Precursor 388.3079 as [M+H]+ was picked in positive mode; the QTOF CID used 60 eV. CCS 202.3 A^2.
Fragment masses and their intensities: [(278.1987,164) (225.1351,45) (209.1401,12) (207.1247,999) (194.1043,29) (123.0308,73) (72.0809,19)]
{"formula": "C22H37N5O", "rdbe": "7", "smiles": "CCC1(C)CCN(c2nnc(C(=O)N3CCCC3)n2CCC(C)(C)C2CC2)C1"}
